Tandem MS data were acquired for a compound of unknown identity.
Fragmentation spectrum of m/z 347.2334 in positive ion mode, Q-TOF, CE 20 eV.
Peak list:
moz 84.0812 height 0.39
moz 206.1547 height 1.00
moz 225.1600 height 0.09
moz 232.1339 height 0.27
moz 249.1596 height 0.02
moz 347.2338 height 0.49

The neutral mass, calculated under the [M+H]+ assumption, is 347.2334 - 1.0073 = 346.2261 Da.
Of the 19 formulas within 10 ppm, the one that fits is C20H30N2O3 (+1.4 ppm, RDBE 7).
Subformula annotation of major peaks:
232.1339 C14H18NO2+, loss of C6H13NO
225.1600 C12H21N2O2+, loss of C8H10O
206.1547 C13H20NO+, loss of C7H11NO2
84.0812 C5H10N+, loss of C15H21NO3; tetrahydropyridinium (piperidine type)
The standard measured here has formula C20H30N2O3 and structure Cc1ccc(C)c(OC2CCN(C(=O)NC3CCC(O)CC3)CC2)c1.
